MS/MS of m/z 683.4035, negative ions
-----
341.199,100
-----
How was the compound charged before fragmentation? [2M-H]-. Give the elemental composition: C19H26N4O2. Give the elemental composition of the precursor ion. C38H51N8O4-. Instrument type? Bruker timsTOF Pro 2. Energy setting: 40 eV. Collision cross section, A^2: 258.2.
